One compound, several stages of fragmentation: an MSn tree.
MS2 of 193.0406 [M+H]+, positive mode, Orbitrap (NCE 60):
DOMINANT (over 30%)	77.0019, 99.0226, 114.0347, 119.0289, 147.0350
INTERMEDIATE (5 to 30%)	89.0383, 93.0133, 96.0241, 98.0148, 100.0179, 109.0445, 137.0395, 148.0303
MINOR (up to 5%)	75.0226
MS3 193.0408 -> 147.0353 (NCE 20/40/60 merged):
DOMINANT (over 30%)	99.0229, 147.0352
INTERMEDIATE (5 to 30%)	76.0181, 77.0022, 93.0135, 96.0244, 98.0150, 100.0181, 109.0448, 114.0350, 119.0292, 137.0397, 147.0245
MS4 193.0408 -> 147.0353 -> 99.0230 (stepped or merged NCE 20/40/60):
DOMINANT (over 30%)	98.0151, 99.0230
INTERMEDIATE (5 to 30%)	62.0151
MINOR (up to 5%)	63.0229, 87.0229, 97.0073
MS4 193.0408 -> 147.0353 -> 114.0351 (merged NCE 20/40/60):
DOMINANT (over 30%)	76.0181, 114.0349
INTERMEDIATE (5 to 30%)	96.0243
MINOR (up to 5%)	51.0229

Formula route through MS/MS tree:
C9H6FN2O2+ -(CH2O2)-> C8H4FN2+ -(FHN2)-> C8H3+
1. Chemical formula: C9H5FN2O2
2. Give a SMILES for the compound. O=C(O)c1cc2ccc(F)cc2nn1
